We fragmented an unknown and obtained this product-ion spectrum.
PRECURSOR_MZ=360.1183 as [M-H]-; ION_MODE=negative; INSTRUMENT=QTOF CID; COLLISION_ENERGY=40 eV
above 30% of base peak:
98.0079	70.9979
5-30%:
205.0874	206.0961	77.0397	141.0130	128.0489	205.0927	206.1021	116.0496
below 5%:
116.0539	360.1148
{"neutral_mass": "361.1249", "precursor_ion": "C21H18N3OS-", "fragments": "206.0961 C15H12N-, 205.0874 C15H11N-, 141.0130 C5H5N2OS-, 128.0489 C9H6N-, 116.0496 C8H6N-, 98.0079 C4H4NS-, 77.0397 C6H5-", "formula": "C21H19N3OS", "rdbe": "14", "groups": "amide; benzene ring; indole; thiazole", "smiles": "Cc1ncsc1C(=O)NCC(c1ccccc1)c1c[nH]c2ccccc12"}
